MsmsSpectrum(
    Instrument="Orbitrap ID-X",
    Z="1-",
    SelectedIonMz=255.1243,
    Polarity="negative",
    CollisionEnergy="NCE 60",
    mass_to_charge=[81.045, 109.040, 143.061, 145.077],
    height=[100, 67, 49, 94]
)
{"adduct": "[M-H]-", "formula": "C14H16N4O", "precursor_ion": "C14H15N4O-", "fragments": "145.077 C9H9N2-; 109.040 C5H5N2O-; 81.045 C4H5N2-", "smiles": "Cc1[nH]ncc1C(=O)N1CCCC1c1cccnc1"}
